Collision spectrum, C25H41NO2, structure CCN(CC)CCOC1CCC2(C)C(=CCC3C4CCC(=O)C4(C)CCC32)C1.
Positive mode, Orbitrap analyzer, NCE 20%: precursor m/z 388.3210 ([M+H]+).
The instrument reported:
| m/z | rel. int. | ion |
|---|---|---|
| 100.1116 | 8 | C6H14N+ |
| 253.1948 | 9 | C19H25+ |
| 271.2056 | 21 | C19H27O+ |
| 388.3215 | 100 | C25H42NO2+ |
